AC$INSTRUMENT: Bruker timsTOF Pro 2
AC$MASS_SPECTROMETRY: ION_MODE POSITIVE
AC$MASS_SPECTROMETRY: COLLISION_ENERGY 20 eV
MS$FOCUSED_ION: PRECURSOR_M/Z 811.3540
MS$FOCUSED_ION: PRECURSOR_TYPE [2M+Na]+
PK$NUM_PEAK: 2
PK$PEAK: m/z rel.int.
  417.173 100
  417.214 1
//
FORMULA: C22H26N4OS
